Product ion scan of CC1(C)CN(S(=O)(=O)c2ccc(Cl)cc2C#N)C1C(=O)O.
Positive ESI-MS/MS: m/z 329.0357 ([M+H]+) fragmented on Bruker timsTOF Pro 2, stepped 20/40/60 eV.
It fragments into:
m/z:
160.0510, 283.0306, 105.0446, 132.0557, 119.0879, 83.0742, 172.0857
rel_int:
1.00, 0.10, 0.07, 0.06, 0.03, 0.02, 0.02
assignment:
-, C12H12ClN2O2S+, -, -, -, C5H9N+, -
CCS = 174.4
